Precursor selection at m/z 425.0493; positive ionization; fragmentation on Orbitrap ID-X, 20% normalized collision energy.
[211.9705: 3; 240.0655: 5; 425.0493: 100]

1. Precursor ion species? [M+H]+
2. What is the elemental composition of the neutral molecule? C21H17BrN2O3
3. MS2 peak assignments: 240.0655 C14H10NO3+
4. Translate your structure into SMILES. CCn1c(C(=O)N(C)c2ccc(Br)cc2)cc2c(=O)oc3ccccc3c21
5. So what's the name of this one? N-(4-BROMOPHENYL)-1-ETHYL-N-METHYL-4-OXO-1H,4H-CHROMENO[4,3-B]PYRROLE-2-CARBOXAMIDE
